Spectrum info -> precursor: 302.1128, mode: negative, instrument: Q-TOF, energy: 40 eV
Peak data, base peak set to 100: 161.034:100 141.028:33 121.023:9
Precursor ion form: [M-H]-. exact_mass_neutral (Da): 303.1195. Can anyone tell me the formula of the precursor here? C13H15F3N3O2-. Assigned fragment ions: 161.034 C6H4F3N2-. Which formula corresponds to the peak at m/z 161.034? C6H4F3N2-. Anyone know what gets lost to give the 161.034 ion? C7H11NO2. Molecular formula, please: C13H16F3N3O2. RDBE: 6. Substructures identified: alcohol; urea; pyridine; trifluoromethyl. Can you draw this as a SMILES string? O=C(Nc1ccc(C(F)(F)F)nc1)NC1(CO)CCCC1.
